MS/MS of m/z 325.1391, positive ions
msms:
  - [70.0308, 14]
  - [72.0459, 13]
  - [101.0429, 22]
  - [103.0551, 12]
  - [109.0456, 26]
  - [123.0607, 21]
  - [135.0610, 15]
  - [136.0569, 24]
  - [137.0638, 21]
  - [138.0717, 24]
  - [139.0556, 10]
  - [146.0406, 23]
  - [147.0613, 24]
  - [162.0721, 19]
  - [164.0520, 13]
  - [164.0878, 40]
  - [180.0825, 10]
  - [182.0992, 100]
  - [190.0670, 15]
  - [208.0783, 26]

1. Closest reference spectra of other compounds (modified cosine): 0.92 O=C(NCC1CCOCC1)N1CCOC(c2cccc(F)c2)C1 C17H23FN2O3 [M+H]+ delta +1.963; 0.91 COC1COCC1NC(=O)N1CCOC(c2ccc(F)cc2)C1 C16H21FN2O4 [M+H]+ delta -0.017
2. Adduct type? [M+H]+
3. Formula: C16H21FN2O2S
4. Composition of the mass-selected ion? C16H22FN2O2S+
5. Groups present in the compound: urea; thioether; benzene ring; morpholine; aryl fluoride
6. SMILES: O=C(NC1CCSCC1)N1CCOC(c2cccc(F)c2)C1
7. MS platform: Bruker timsTOF Pro 2
8. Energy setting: 40 eV
9. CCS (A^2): 179.1
